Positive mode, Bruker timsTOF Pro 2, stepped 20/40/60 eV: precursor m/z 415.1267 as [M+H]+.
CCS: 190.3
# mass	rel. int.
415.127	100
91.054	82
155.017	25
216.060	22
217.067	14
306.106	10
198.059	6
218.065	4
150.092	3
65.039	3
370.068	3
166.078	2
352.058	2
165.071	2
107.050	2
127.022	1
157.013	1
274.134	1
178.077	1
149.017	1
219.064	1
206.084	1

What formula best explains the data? C20H22N4O2S2. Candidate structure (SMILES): CN(C)S(=O)(=O)c1cccc(CSc2nc(C3CC3)n(-c3ccccc3)n2)c1.
